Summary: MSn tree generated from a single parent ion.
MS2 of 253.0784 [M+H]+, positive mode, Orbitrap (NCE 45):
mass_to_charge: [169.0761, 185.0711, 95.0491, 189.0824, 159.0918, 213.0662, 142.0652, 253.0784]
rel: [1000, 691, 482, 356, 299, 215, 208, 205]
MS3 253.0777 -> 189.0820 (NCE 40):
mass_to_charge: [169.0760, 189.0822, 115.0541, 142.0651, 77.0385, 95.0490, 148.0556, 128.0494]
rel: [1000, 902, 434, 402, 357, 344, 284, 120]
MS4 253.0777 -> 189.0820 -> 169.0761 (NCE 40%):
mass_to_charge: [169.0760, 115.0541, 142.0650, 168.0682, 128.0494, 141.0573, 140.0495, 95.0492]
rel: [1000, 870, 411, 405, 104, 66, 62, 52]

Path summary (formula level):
C12H11F2N2O2+ -(CHFO2)-> C11H10FN2+ -(FH)-> C11H9N2+
Empirical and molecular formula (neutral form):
C12H10F2N2O2
Report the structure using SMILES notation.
n1c(C)c(C(=O)O)c(C(F)F)n1-c1ccccc1
